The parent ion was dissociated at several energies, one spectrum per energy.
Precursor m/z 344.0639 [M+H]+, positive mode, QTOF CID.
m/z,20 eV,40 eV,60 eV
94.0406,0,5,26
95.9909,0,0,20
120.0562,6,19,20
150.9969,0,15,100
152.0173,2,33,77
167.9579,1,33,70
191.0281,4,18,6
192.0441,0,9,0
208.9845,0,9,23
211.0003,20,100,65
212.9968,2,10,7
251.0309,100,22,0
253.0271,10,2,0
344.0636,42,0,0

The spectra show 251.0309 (C11H11N2OS2+) as the strongest signal at low energy, with 150.9969 (C6H3N2OS+) taking its place at high energy.
FRAGMENTS: 251.0309 C11H11N2OS2+, 208.9845 C8H5N2OS2+, 167.9579 C6H2NOS2+, 150.9969 C6H3N2OS+, 120.0562 C6H6N3+, 94.0406 C4H4N3+
FORMULA: C15H13N5OS2
SMILES: C=CCn1c(SCCn2cc(C#N)cn2)nc2ccsc2c1=O
